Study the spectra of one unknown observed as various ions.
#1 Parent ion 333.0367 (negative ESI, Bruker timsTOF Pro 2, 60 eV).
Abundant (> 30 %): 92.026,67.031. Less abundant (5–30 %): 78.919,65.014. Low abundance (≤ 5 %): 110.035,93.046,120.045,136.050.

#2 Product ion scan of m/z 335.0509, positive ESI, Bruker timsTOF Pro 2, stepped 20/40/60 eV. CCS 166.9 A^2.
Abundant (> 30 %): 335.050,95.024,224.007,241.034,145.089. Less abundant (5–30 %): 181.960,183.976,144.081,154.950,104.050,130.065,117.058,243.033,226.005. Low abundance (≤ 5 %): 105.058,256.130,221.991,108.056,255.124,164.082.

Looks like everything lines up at 334.0440 from 333.0367 as [M-H]-, 334.0436 from 335.0509 as [M+H]+ neutral.
Q: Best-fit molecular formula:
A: C14H15BrN4O
Q: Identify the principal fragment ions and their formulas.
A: from the [M-H]- precursor, 92.026 C4H2N3-; 78.919 Br-; 67.031 C3H3N2-; 65.014 C3HN2-
Q: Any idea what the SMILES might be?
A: O=C(NC1CCN(c2ccccc2Br)C1)c1cn[nH]c1
